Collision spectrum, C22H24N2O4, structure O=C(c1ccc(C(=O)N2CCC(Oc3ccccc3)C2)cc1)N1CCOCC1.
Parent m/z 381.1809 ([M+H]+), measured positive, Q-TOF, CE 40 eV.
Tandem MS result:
218.0818 100 C12H12NO3+
105.0338 7 C7H5O+
162.0920 6 C10H12NO+
294.1131 3 C18H16NO3+
190.0865 3 C11H12NO2+
174.0555 3 C10H8NO2+
146.0601 3 C9H8NO+
287.1391 2 C16H19N2O3+
200.0709 2 C12H10NO2+
CCS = 199.3
